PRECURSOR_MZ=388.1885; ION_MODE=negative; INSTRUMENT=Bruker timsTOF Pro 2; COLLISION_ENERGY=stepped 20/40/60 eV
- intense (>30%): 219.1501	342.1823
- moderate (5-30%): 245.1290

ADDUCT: [M+HCOO]-
PRECURSOR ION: C20H26N3O5-
FRAGMENTS: 342.1823 C19H24N3O3-, 245.1290 C14H17N2O2-, 219.1501 C13H19N2O-
FORMULA: C19H25N3O3
RDBE: 9
SMILES: Cc1cccc(C(C)(C)CNC(=O)CNC(=O)NCc2ccco2)c1
